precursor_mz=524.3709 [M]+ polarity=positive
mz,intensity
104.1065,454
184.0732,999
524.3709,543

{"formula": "C26H55NO7P+", "fragments": "184.0732 C5H15NO4P+; 104.1065 C5H14NO+", "class": "Glycerophospholipids", "smiles": "CCCCCCCCCCCCCCCCCC(=O)OCC(O)COP(=O)(O)OCC[N+](C)(C)C", "instrument": "Orbitrap ID-X", "collision_energy": "NCE 20%"}
